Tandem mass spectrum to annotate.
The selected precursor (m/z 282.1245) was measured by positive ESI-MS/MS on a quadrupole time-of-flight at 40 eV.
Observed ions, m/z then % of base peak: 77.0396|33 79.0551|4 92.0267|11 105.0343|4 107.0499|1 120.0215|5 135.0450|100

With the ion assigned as [M+H]+, the free molecule has mass 282.1245 - 1.0073 = 281.1172.
21 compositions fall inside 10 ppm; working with C16H15N3O2 (+2.8 ppm; RDBE 11).
The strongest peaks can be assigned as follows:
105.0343 C7H5O+, loss of C9H11N3O
79.0551 C6H7+, loss of C10H9N3O2
77.0396 C6H5+, loss of C10H11N3O2; phenyl
Possible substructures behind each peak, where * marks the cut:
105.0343 *c1ccccc1OC
79.0551 *c1ccccc1*
77.0396 *c1ccccc1*
Result: 3-ethyl-2-[5-(2-methoxyphenyl)-1,2,4-oxadiazol-3-yl]pyridine | C16H15N3O2 | CCc1cccnc1-c1noc(-c2ccccc2OC)n1
